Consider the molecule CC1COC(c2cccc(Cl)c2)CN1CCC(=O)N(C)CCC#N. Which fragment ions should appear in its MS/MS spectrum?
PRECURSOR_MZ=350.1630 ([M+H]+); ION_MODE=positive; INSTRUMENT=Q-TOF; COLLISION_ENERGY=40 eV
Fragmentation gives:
mz 103.0546 intensity 3, mz 125.0155 intensity 3, mz 130.0655 intensity 3, mz 131.0732 intensity 5, mz 139.0314 intensity 11, mz 166.0422 intensity 13, mz 194.0735 intensity 55, mz 224.0839 intensity 100
Ion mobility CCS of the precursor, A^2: 184.0
